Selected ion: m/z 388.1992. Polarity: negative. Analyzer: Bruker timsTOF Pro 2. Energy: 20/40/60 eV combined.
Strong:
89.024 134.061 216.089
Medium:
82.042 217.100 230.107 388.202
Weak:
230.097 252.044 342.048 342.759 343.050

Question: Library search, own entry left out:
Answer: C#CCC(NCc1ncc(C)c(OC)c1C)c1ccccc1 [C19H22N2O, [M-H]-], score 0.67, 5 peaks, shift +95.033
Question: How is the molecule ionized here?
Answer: [M+HCOO]-
Question: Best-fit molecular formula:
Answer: C18H25N5O2
Question: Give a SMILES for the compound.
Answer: CC1CCC(O)(Cn2nnc(CN(C)C(=O)c3ccccc3)n2)CC1
Question: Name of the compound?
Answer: N-({2-[(1-hydroxy-4-methylcyclohexyl)methyl]-2H-1,2,3,4-tetrazol-5-yl}methyl)-N-methylbenzamide
